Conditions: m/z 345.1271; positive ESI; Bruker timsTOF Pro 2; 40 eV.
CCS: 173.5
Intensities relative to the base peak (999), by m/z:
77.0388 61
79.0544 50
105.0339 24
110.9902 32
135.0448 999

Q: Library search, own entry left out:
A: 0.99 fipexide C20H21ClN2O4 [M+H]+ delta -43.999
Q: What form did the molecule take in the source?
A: [M+H]+
Q: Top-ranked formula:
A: C18H20N2O3S
Q: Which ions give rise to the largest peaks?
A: 135.0448 C8H7O2+, 110.9902 C5H3OS+, 79.0544 C6H7+, 77.0388 C6H5+
Q: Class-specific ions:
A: 77.0388 = phenyl
Q: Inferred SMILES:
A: O=C(c1cccs1)N1CCCN(Cc2cccc3c2OCO3)CC1
Q: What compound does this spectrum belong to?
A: 1-[(1,3-dioxaindan-4-yl)methyl]-4-(thiophene-2-carbonyl)-1,4-diazepane
